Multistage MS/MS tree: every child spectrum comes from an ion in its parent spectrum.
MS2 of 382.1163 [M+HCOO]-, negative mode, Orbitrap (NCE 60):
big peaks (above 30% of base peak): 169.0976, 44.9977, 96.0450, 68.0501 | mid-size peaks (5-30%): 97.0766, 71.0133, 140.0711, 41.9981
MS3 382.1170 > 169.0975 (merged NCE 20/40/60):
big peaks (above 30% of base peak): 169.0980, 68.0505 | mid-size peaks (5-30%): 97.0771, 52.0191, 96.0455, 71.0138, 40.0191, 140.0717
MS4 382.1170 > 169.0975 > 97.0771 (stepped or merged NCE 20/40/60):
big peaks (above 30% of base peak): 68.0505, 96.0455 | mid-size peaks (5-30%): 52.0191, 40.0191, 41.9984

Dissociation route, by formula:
C17H21ClN3O5- -(C9H8ClNO3)-> C8H13N2O2- -(C3H4O2)-> C5H9N2-
- Composition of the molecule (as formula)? C16H20ClN3O3
- Annotation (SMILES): CC1OC2(CCN(C(=O)NCc3ccccc3Cl)CC2)NC1=O
